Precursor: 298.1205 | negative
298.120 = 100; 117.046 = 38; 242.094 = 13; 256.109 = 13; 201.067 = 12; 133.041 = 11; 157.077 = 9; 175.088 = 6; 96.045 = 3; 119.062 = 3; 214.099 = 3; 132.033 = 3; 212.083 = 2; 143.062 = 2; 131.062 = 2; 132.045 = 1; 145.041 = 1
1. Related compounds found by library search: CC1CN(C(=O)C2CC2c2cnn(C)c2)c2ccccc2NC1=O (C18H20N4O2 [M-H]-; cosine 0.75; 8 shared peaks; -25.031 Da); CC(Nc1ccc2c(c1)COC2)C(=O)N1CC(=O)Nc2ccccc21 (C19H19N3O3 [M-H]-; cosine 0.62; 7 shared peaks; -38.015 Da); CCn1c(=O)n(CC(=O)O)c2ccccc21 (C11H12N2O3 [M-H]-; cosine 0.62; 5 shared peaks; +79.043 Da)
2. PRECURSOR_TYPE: [M-H]-
3. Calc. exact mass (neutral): 299.1270
4. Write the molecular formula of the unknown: C16H17N3O3
5. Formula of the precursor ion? C16H16N3O3-
6. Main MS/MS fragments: 256.109 C14H14N3O2-; 242.094 C13H12N3O2-; 117.046 C7H5N2-
7. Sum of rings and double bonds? 10
8. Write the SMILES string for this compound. CC1CN(C(=O)c2c(C)noc2C)c2ccccc2NC1=O
9. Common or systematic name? 5-(3,5-dimethyl-1,2-oxazole-4-carbonyl)-3-methyl-2,3,4,5-tetrahydro-1H-1,5-benzodiazepin-2-one
10. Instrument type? Bruker timsTOF Pro 2
11. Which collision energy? stepped 20/40/60 eV
12. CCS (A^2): 166.5
